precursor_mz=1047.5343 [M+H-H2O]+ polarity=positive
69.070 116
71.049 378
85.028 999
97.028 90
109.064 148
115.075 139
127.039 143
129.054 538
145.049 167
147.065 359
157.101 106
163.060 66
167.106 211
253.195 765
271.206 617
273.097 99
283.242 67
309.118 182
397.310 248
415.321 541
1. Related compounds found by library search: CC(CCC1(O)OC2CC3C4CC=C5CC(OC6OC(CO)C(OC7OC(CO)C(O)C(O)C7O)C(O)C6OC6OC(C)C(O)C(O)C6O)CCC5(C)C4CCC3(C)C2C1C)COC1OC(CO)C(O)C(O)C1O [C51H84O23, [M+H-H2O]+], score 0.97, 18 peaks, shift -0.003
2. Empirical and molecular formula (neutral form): C51H84O23
3. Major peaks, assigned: 129.054 C6H9O3+; 85.028 C4H5O2+; 71.049 C4H7O+
4. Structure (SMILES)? CC(CCC1(O)OC2CC3C4CC=C5CC(OC6OC(CO)C(O)C(OC7OC(CO)C(O)C(O)C7O)C6OC6OC(C)C(O)C(O)C6O)CCC5(C)C4CCC3(C)C2C1C)COC1OC(CO)C(O)C(O)C1O
5. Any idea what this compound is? Protogracillin
6. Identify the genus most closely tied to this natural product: Dioscorea
7. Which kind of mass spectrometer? Orbitrap ID-X
8. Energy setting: stepped or merged NCE 20/30/60
